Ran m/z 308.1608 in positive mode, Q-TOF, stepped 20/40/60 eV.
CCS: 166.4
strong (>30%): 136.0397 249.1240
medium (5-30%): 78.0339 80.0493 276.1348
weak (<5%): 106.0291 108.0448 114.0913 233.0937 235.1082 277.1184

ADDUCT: [M+H]+
FORMULA: C15H21N3O4
SMILES: CNC(=O)C1(COC)CCCN1C(=O)c1cccnc1OC
